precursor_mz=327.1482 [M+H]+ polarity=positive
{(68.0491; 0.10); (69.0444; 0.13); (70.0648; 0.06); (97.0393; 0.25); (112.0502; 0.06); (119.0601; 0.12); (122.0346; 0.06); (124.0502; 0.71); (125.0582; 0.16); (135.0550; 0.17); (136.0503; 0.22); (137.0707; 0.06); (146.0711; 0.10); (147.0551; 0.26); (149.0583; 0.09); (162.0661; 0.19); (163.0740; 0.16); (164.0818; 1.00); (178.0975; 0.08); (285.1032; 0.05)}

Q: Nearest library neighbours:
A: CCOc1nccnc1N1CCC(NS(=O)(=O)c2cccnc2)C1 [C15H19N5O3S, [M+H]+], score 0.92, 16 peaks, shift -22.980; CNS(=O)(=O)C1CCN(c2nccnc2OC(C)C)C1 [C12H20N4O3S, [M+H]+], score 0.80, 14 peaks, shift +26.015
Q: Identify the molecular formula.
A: C14H22N4O3S
Q: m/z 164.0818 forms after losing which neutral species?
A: C6H13NO2S
Q: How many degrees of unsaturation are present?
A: 6
Q: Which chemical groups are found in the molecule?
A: sulfonamide, pyrrolidine
Q: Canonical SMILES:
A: CCCOc1nccnc1N1CCC(NS(=O)(=O)C2CC2)C1
Q: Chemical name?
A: N-[1-(3-PROPOXYPYRAZIN-2-YL)PYRROLIDIN-3-YL]CYCLOPROPANESULFONAMIDE
Q: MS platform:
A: Orbitrap ID-X
Q: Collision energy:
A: 60% (normalized)
